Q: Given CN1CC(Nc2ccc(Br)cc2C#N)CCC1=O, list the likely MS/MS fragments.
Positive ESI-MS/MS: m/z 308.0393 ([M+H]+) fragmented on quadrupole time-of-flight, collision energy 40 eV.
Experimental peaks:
<peaks>
70.0649/8 = C4H8N+
81.0336/6 = C5H5O+
82.0647/6 = C5H8N+
84.0809/60 = C5H10N+
94.0649/3 = C6H8N+
98.0601/6 = C5H8NO+
110.0604/3 = C6H8NO+
112.0761/100 = C6H10NO+
118.0541/2 = C7H6N2+
155.0610/37 = C10H7N2+
169.0747/5 = C11H9N2+
170.0842/3 = C11H10N2+
208.9718/5 = C8H6BrN2+
220.9693/3
222.9849/4
234.9870/9 = C10H8BrN2+
249.0002/3
250.9979/5
</peaks>
